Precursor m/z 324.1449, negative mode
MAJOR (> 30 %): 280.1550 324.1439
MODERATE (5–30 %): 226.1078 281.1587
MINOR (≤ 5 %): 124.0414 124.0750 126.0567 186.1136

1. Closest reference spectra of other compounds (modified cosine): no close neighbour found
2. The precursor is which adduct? [M-H]-
3. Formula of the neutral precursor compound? C16H23NO6
4. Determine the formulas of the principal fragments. 280.1550 C15H22NO4-, 226.1078 C11H16NO4-, 186.1136 C9H16NO3-
5. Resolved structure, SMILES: Cc1oc(CN(C)C(=O)C(C)OCC2CCCO2)cc1C(=O)O
6. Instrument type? Bruker timsTOF Pro 2
7. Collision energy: 20 eV
8. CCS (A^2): 192.1
